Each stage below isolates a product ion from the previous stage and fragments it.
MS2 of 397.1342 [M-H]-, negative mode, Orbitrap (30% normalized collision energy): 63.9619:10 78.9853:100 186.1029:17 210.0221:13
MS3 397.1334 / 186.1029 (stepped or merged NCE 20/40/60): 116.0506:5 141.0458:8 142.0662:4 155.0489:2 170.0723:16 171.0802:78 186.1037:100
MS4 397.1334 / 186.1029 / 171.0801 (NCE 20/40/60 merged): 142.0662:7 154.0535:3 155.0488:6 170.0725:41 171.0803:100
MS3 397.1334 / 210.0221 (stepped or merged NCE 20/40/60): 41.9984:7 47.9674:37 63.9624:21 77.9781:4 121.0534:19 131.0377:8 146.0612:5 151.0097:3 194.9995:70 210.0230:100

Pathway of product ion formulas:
C20H21N4O3S-, minus C9H9NO3S gives C11H12N3-, minus CH3 gives C10H9N3-
C20H21N4O3S-, minus C11H13N3 gives C9H8NO3S-
Best-fit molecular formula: C20H22N4O3S
Assigned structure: Cc1nn(C)c(NC(=O)Nc2ccc(CS(C)(=O)=O)cc2)c1-c1ccccc1
